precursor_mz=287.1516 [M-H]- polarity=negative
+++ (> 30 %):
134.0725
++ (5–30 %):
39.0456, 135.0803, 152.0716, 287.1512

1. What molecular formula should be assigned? C15H20N4O2
2. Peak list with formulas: 152.0716 C8H10NO2-; 134.0725 C7H8N3-
3. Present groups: amide; pyrimidine
4. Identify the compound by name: 4-(cyclopropylformamido)-N-(2-cyclopropylpyrimidin-5-yl)butanamide
5. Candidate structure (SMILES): O=C(CCCNC(=O)C1CC1)Nc1cnc(C2CC2)nc1
6. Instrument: Bruker timsTOF Pro 2
7. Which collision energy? 20 eV
8. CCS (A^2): 198.1
